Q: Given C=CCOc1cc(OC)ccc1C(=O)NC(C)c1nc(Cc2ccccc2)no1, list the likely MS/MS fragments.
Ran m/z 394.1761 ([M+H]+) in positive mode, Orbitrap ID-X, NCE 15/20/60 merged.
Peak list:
High (> 30 %): m/z 191.070
Mid (5–30 %): m/z 135.081, 103.054, 105.070, 151.039
Low (≤ 5 %): m/z 91.054, 135.044, 163.076
